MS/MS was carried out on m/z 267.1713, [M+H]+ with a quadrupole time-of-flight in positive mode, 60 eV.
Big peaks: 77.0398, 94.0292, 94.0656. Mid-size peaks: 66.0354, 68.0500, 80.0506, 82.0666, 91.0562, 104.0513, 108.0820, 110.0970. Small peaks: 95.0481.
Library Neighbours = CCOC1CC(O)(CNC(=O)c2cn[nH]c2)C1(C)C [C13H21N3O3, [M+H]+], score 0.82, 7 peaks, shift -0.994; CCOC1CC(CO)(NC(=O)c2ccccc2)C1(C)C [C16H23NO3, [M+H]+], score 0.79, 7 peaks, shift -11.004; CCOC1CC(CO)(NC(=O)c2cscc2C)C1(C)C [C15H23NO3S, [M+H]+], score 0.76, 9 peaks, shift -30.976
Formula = C14H22N2O3
Fragments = 110.0970 C7H12N+; 94.0656 C6H8N+; 94.0292 C5H4NO+; 80.0506 C5H6N+; 77.0398 C6H5+
Smiles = CCOC1CC(O)(CNC(=O)c2ccc[nH]2)C1(C)C
